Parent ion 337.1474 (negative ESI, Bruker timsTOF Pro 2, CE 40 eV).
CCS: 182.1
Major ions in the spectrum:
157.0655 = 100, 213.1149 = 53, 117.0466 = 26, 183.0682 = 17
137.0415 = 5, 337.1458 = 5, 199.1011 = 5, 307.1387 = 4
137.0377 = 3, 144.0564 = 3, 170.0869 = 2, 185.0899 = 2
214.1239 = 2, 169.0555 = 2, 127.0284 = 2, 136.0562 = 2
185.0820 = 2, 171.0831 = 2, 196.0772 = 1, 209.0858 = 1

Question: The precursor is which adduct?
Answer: [M-H]-
Question: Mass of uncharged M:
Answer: 338.1543
Question: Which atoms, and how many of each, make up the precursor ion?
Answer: C19H18FN4O-
Question: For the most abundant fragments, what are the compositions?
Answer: 213.1149 C12H13N4-; 183.0682 C10H7N4-; 157.0655 C11H9O-
Question: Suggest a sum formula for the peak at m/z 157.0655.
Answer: C11H9O-
Question: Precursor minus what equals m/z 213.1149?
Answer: C7H5FO
Question: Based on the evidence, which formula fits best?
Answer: C19H19FN4O
Question: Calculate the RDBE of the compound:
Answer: 12
Question: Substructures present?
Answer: tertiary amine; aniline nitrogen; benzene ring; morpholine; pyrimidine; aryl fluoride
Question: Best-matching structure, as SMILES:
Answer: Nc1nc(CN2CCOC(c3ccc(F)cc3)C2)nc2ccccc12
